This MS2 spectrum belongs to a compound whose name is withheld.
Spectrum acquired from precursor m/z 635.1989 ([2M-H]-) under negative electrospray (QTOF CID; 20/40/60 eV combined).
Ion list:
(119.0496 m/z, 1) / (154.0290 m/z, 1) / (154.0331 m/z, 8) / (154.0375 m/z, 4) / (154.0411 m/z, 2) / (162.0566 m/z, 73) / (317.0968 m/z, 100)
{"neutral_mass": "318.1038", "precursor_ion": "C32H35N4O6S2-", "fragments": "317.0968 C16H17N2O3S-, 162.0566 C9H8NO2-, 154.0331 C7H8NOS-", "formula": "C16H18N2O3S", "rdbe": "9", "groups": "amide; phenol; benzene ring; thiazole", "smiles": "O=C(NCCc1cccc(O)c1)c1cnc(C2CCCO2)s1", "name": "N-[2-(3-hydroxyphenyl)ethyl]-2-(oxolan-2-yl)-1,3-thiazole-5-carboxamide"}
